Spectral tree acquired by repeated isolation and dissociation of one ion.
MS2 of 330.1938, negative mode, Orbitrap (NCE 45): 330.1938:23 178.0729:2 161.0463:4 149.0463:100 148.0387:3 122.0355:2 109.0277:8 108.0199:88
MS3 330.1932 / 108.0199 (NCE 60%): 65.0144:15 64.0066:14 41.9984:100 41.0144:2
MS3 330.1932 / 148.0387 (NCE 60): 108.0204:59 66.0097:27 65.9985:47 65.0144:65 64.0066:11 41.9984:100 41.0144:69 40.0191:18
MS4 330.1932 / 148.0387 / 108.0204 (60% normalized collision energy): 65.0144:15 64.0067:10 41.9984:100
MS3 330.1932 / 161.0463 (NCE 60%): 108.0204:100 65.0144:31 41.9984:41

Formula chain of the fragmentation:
C17H24N5O2-, minus C11H20NO gives C6H4N4O-, minus C2H2N gives C4H2N3O-
C17H24N5O2-, minus C10H19NO gives C7H5N4O-
Question: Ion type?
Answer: [M-H]-
Question: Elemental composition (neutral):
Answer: C17H25N5O2
Question: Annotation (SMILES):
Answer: CC(C)C1CCC(C(=O)NCCc2nnc3c(=O)[nH]ccn23)CC1
